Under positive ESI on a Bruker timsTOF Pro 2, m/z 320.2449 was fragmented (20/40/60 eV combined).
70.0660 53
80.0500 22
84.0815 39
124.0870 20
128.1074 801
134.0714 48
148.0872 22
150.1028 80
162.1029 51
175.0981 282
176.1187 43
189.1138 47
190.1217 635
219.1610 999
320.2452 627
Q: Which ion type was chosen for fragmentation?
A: [M+H]+
Q: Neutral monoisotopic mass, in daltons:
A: 319.2372
Q: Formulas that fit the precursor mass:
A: C17H29N5O (+1.3 ppm), C17H37NS2 (+2.8 ppm), C14H33N5OS (-9.3 ppm); 8 CHNOPSFCl formulas within 10 ppm
Q: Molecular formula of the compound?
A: C17H29N5O
Q: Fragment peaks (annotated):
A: 219.1610 C12H19N4+; 189.1138 C10H13N4+; 175.0981 C9H11N4+; 162.1029 C9H12N3+; 150.1028 C8H12N3+; 134.0714 C7H8N3+; 128.1074 C7H14NO+; 70.0660 C4H8N+
Q: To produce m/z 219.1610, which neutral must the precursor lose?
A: C5H11NO
Q: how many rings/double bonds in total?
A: 6
Q: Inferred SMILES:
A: CC1COCCN1CCN1CCN(c2cc(C3CC3)n[nH]2)CC1
Q: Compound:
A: 4-{2-[4-(3-cyclopropyl-1H-pyrazol-5-yl)piperazin-1-yl]ethyl}-3-methylmorpholine
